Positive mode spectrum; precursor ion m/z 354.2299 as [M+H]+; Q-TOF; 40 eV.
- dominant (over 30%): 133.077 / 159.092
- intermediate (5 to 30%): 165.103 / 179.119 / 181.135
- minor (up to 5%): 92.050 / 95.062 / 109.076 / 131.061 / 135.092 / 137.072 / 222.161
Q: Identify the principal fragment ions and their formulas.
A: 165.103 C9H13N2O+, 159.092 C10H11N2+, 133.077 C8H9N2+
Q: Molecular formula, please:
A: C20H27N5O
Q: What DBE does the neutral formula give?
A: 10
Q: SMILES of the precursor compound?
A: CC(NCC1CCCOC1c1ccnn1C)c1nc2ccccc2n1C
